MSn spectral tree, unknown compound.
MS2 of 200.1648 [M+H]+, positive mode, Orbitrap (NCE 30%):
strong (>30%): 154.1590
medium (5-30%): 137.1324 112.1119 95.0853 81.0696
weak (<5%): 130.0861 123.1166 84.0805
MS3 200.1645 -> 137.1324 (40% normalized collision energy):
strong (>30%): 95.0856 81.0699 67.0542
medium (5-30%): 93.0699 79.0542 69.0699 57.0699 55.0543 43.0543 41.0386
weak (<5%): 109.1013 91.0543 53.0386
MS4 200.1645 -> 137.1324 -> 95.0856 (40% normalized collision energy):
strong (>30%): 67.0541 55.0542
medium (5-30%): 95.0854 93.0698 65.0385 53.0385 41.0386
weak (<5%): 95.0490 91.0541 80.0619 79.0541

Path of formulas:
C11H22NO2+ -(CH5NO2)-> C10H17+ -(C3H6)-> C7H11+
Formula: C11H21NO2
Smiles: NC1(C(=O)O)CC(C)CCC1C(C)C
Name: 1-amino-5-methyl-2-(propan-2-yl)cyclohexane-1-carboxylic acid
